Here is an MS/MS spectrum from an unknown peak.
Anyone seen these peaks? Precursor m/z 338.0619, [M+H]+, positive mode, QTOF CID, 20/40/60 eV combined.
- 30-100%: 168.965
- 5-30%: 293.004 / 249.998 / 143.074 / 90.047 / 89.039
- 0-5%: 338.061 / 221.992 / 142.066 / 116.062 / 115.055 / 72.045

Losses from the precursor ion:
C2H7N (dimethylamine or ethylamine) to 293.004
From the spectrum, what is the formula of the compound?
C13H16BrN5O
Propose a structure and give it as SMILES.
CN(C)C(=O)NCc1cn(Cc2ccc(Br)cc2)nn1
Give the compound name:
1-({1-[(4-bromophenyl)methyl]-1H-1,2,3-triazol-4-yl}methyl)-3,3-dimethylurea
